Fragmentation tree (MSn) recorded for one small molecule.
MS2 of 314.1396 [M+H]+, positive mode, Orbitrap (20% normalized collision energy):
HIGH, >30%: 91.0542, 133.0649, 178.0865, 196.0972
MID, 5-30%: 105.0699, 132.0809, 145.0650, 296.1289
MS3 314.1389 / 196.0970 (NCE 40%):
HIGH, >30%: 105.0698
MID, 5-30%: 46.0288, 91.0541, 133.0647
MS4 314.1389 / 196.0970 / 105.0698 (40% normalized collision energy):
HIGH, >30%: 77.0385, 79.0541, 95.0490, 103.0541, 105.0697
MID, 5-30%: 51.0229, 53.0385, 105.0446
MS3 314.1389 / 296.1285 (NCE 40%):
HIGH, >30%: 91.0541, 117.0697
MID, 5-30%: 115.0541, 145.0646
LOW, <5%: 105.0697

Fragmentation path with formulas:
C18H20NO4+, minus C8H6O gives C10H14NO3+, minus C2H5NO3 gives C8H9+
C18H20NO4+, minus H2O gives C18H18NO3+
formula	C18H19NO4
class	Phenylpropanoids and polyketides > Phenylpropanoic acids
name	CPA inhibitor
smiles	O=C(O)C(Cc1ccccc1)CN(O)C(=O)Cc1ccccc1
